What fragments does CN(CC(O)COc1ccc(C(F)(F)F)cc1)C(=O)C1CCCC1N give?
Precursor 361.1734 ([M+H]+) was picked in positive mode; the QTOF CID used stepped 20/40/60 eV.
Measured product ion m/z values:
361.1743, 748
343.1635, 410
250.1056, 999
232.0951, 127
201.0527, 103
175.0371, 60
173.0581, 51
145.0269, 70
133.0456, 41
112.0766, 149
88.0762, 54
84.0813, 100
70.0661, 121
69.0704, 54
67.0548, 65
CCS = 175.8
